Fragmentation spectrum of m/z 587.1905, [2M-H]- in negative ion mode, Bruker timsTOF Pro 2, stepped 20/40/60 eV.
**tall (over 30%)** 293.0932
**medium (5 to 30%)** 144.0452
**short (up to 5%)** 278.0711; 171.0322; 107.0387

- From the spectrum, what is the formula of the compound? C17H14N2O3
- SMILES: COc1ccc(NC(=O)c2c[nH]c(=O)c3ccccc23)cc1
- Chemical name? N-(4-methoxyphenyl)-1-oxo-1,2-dihydroisoquinoline-4-carboxamide
